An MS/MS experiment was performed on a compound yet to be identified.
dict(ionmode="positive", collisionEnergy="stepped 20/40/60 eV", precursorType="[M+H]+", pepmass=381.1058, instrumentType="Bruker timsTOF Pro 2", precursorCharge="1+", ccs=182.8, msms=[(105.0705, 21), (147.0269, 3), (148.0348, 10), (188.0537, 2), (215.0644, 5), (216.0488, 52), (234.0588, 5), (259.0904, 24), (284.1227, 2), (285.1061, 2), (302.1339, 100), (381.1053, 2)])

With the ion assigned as [M+H]+, the free molecule has mass 381.1058 - 1.0073 = 380.0985.
Of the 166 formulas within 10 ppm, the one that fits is C16H20N4O3S2 (+2.2 ppm, RDBE 9).
Subformula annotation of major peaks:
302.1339 C16H20N3OS+, loss of HNO2S
259.0904 C14H15N2OS+, loss of C2H6N2O2S
216.0488 C12H10NOS+, loss of C4H11N3O2S
215.0644 C12H11N2S+, loss of C4H10N2O3S
105.0705 C8H9+, loss of C8H12N4O3S2
Bond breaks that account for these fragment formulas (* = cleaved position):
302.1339 *N1CCN(C(=O)c2csc(Cc3ccc(C)cc3)n2)CC1
216.0488 *C(=O)c1csc(Cc2ccc(C)cc2)n1
105.0705 *Cc1ccc(C)cc1
Match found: C16H20N4O3S2 / c1(Cc2ccc(C)cc2)nc(C(=O)N2CCN(S(N)(=O)=O)CC2)cs1
